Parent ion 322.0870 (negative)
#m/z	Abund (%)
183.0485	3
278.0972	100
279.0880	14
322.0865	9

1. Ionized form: [M-H]-
2. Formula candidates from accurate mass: C14H23ClFNS2 (-0.5 ppm), C14H17N3O4S (+0.9 ppm), C10H16F2N5O3P (-5.0 ppm), C8H19F2N3O6S (-6.1 ppm); 64 CHNOPSFCl formulas within 10 ppm
3. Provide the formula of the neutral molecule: C14H17N3O4S
4. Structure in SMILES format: CC(C)c1cccc(S(=O)(=O)Nc2cnn(C)c2C(=O)O)c1
5. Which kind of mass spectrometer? Bruker timsTOF Pro 2
6. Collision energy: 20 eV
7. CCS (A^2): 168.6
